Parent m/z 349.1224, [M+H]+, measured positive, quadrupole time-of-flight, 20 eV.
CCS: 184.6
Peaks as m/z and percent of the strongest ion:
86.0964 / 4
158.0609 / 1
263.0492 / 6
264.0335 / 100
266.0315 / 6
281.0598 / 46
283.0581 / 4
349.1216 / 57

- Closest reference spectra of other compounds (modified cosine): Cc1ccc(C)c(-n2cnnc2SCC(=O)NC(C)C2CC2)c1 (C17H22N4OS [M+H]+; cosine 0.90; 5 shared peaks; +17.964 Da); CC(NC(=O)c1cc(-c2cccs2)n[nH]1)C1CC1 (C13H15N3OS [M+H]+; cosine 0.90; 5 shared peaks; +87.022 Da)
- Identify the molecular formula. C17H20N2O4S
- Seeing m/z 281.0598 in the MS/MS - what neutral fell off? C5H8
- Functional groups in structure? amide, sulfone, benzene ring
- Report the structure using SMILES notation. O=C(CS(=O)(=O)Cc1cc(-c2ccccc2)on1)NC1CCCC1
